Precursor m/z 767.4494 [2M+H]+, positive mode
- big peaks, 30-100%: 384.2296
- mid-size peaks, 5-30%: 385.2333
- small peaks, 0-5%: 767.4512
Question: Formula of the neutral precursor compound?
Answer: C22H29N3O3
Question: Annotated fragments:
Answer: 384.2296 C22H30N3O3+
Question: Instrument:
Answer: Bruker timsTOF Pro 2
Question: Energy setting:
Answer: 20 eV
Question: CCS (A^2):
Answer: 286.3
